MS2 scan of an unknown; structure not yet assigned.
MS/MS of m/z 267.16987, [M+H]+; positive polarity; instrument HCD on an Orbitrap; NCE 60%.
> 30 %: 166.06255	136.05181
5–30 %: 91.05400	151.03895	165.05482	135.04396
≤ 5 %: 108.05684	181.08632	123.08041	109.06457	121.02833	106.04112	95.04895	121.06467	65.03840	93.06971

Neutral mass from [M+H]+: 267.16987 - 1.0073 = 266.1626 Da.
Mass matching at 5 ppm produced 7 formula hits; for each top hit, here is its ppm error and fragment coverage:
C12H24F2N2S -0.9 ppm, 52%
C14H22N2O3 -1.7 ppm, 100%
C7H19FN8O2 +4.1 ppm, 27%
In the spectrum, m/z 136.05181 is attributed to C8H8O2+ from C14H22N2O3, which C12H24F2N2S cannot reproduce.
The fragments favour C14H22N2O3 (-1.7 ppm; RDBE 5).
Fragment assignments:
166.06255 C9H10O3+, loss of C5H13N2
165.05482 C9H9O3+, loss of C5H14N2
151.03895 C8H7O3+, loss of C6H16N2
136.05181 C8H8O2+, loss of C6H15N2O
135.04396 C8H7O2+, loss of C6H16N2O
108.05684 C7H8O+, loss of C7H15N2O2
91.05400 C7H7+, loss of C7H16N2O3; benzyl/tropylium
The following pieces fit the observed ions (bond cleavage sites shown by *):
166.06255 *c1ccc(OC)c(OC)c1OC
165.05482 *c1ccc(OC)c(OC)c1OC
Chemical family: Phenylmethylamines
Matched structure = Trimetazidine, C14H22N2O3, COc1ccc(CN2CCNCC2)c(OC)c1OC
